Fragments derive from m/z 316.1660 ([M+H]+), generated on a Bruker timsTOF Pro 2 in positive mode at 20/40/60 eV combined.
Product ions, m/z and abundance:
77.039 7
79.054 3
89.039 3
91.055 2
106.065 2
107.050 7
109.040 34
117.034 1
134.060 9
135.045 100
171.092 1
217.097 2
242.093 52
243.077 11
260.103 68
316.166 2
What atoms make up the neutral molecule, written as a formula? C17H21N3O3. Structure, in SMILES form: Cc1cc(C(=O)NCc2cccc(C(=O)O)c2)nn1C(C)(C)C.
